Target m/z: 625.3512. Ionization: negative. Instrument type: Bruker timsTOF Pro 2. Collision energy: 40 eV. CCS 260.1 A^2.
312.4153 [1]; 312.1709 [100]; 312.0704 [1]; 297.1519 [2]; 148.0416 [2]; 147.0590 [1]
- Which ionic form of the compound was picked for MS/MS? [2M-H]-
- Theoretical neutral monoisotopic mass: 313.1790
- Top-ranked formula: C18H23N3O2
- Identify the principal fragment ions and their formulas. 312.1709 C18H22N3O2-
- Structure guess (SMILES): Cc1cc(O)c(C(C)C)cc1NC(=O)C1CCn2ccnc2C1
- Record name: N-[4-hydroxy-2-methyl-5-(propan-2-yl)phenyl]-5H,6H,7H,8H-imidazo[1,2-a]pyridine-7-carboxamide
